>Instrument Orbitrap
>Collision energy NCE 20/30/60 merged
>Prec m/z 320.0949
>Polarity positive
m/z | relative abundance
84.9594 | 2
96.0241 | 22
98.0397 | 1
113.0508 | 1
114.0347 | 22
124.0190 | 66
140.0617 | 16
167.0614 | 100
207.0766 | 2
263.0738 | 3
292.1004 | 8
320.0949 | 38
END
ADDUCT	[M+H]+
FORMULA	C14H11F2N5O2
SMILES	O=C(c1cncc(F)c1)N1CCN(c2ncc(F)cn2)C(=O)C1
NAME	4-(5-Fluoropyridine-3-carbonyl)-1-(5-fluoropyrimidin-2-yl)piperazin-2-one
